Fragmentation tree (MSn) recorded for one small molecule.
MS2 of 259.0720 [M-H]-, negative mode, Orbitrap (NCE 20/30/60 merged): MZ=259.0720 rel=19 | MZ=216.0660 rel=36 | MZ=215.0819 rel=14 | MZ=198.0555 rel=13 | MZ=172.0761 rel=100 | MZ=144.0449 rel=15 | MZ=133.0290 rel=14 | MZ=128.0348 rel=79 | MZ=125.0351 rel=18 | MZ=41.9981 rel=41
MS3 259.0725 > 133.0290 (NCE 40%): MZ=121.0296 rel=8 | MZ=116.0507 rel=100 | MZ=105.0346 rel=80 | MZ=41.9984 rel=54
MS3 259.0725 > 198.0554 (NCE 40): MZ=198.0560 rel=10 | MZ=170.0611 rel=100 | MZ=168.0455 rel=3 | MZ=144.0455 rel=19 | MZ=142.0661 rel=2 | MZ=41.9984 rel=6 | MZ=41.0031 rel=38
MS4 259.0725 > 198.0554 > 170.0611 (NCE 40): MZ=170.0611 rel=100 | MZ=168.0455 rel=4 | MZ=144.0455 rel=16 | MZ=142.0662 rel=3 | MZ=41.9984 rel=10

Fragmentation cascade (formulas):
C13H11N2O4- -(C5H6N2O2)-> C8H5O2-
C13H11N2O4- -(CH3NO2)-> C12H8NO2- -(CO)-> C11H8NO-
Question: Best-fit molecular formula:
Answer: C13H12N2O4
Question: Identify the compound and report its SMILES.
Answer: O=C1CCC(N2C(=O)c3ccccc3C2O)C(=O)N1
